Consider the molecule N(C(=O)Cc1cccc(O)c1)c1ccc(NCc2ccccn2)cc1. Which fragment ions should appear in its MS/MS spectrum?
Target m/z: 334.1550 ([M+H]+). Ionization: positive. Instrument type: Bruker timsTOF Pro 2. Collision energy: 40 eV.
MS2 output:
107.0498   8.6; 107.0613   3.8; 108.0689   100.0; 183.0922   2.2; 242.1052   6.5
CCS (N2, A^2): 192.1
